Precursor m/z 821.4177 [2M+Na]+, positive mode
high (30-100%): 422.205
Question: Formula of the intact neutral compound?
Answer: C22H29N3O4
Question: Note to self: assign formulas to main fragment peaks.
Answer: 422.205 C22H29N3NaO4+
Question: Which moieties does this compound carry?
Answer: amide, benzene ring, pyrazole
Question: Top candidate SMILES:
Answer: CC(C)c1cccc(-n2cc(O)c(C(=O)N3CCOCC4(CCOCC4)C3)n2)c1
Question: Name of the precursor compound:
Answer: 3-{3,8-dioxa-11-azaspiro[5.6]dodecane-11-carbonyl}-1-[3-(propan-2-yl)phenyl]-1H-pyrazol-4-ol
Question: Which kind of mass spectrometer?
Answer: Bruker timsTOF Pro 2
Question: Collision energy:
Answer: 60 eV
Question: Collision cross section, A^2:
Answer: 287.9
